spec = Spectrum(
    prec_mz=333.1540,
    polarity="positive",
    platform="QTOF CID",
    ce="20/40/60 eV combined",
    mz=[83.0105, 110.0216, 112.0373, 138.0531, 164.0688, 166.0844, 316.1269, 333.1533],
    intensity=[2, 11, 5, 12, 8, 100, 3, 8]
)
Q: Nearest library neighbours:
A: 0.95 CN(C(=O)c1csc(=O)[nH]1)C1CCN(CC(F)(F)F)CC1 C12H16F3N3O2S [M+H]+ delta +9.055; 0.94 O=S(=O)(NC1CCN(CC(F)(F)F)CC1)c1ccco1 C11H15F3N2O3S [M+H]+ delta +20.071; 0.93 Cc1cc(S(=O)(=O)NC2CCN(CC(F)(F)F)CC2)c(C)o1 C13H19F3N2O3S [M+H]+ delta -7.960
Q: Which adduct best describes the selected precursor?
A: [M+H]+
Q: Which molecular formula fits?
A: C14H19F3N4O2
Q: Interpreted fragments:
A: 166.0844 C7H11F3N+; 164.0688 C7H9F3N+; 138.0531 C5H7F3N+; 112.0373 C3H5F3N+; 110.0216 C3H3F3N+
Q: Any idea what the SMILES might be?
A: COc1ncc(NC2CCN(CC(F)(F)F)CC2)cc1C(N)=O
